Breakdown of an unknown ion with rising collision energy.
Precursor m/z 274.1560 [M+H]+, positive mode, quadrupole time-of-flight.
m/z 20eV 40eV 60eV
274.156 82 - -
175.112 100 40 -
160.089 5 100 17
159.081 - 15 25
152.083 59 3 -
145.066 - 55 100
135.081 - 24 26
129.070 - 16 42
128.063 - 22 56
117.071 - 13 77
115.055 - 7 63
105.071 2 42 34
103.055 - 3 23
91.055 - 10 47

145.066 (C10H9O+) becomes the base peak at high energy, while 175.112 (C12H15O+) holds that role at low energy.
- Which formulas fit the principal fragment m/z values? 175.112 C12H15O+, 159.081 C11H11O+, 152.083 C7H10N3O+, 145.066 C10H9O+, 135.081 C9H11O+, 129.070 C10H9+, 128.063 C10H8+, 117.071 C9H9+
- What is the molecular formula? C15H19N3O2
- Structure, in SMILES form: COc1ccc(C2CCCN2c2nnc(C)o2)cc1C
- Any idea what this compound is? 2-[2-(4-methoxy-3-methylphenyl)pyrrolidin-1-yl]-5-methyl-1,3,4-oxadiazole
